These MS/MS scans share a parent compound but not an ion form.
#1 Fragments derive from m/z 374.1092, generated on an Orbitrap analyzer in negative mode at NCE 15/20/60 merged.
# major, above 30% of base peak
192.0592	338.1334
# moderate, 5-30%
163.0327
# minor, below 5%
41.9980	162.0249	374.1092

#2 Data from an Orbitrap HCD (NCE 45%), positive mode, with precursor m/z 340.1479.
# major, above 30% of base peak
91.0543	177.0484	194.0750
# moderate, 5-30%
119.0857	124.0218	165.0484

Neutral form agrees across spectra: 339.1398 from 374.1092 as [M+Cl]-; 339.1406 from 340.1479 as [M+H]+.
FORMULA	C19H21N3OS
FRAGMENTS	from the [M+Cl]- precursor, 338.1334 C19H20N3OS-
SMILES	CCC(C(=O)NCCc1ncc(-c2cccs2)[nH]1)c1ccccc1
